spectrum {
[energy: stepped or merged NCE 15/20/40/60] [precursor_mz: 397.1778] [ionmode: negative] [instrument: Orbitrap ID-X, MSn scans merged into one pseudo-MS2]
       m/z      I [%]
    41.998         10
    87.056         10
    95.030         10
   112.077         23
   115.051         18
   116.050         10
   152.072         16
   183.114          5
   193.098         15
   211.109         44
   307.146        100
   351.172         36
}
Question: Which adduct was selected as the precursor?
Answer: [M+HCOO]-
Question: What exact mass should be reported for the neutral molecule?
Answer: 352.1798
Question: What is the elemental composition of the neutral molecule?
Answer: C18H25FN2O4
Question: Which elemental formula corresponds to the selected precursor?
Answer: C19H26FN2O6-
Question: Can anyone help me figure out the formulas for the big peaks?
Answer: 351.172 C18H24FN2O4-; 307.146 C16H20FN2O3-; 211.109 C10H15N2O3-
Question: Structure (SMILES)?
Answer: CC(O)C(NC(=O)C1CCCC1)C(=O)NCC(O)c1ccccc1F
